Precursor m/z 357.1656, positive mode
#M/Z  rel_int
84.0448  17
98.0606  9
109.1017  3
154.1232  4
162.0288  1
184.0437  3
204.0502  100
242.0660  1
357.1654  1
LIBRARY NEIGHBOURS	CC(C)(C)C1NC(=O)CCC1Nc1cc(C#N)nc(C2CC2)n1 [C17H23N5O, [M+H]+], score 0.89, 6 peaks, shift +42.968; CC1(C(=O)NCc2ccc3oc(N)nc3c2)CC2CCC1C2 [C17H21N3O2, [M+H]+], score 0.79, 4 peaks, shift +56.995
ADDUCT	[M+H]+
CANDIDATE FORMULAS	C15H19F3N6O (+3.0 ppm), C9H21F5N6O3 (-3.4 ppm), C14H30Cl2N4S (+4.2 ppm), C12H26ClFN6OS (+6.1 ppm), C15H25ClN6S (+9.3 ppm); 67 CHNOPSFCl formulas within 10 ppm
FORMULA	C15H19F3N6O
SMILES	CC(C)(C)C1NC(=O)CCC1Nc1cc(C(F)(F)F)nc2ncnn12
INSTRUMENT	Bruker timsTOF Pro 2
COLLISION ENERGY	40 eV
CCS	186.6
